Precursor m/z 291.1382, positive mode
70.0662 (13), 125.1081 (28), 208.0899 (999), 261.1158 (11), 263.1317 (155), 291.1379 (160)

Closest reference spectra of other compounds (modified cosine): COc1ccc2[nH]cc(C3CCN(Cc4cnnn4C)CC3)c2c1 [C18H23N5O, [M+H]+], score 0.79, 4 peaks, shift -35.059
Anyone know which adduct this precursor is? [M+H]+
Give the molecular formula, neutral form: C15H19ClN4
State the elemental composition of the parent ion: C15H20ClN4+
Identify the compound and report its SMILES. Cn1nncc1CN1CCC(c2ccc(Cl)cc2)CC1
MS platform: Bruker timsTOF Pro 2
Energy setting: 20 eV
Collision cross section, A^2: 177.8
